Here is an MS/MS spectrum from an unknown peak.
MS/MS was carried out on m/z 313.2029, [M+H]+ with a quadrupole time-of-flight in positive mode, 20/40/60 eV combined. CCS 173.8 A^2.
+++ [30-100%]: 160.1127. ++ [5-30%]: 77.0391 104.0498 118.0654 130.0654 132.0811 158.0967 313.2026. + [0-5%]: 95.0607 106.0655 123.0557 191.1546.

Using [M+H]+, the arithmetic 313.2029 - 1.0073 gives 312.1956 Da for M.
formula_candidates=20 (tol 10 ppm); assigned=C18H24N4O; error=+2.0 ppm; rdbe=9
Fragments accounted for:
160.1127 C11H14N+, loss of C7H11N3O
158.0967 C11H12N+, loss of C7H13N3O
132.0811 C9H10N+, loss of C9H15N3O
104.0498 C7H6N+, loss of C11H19N3O
77.0391 C6H5+, loss of C12H20N4O; phenyl
Hence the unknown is N1(c2ccccc2)CCCC(N(C)C(=O)Cc2ccn(C)n2)C1, corresponding to C18H24N4O.
The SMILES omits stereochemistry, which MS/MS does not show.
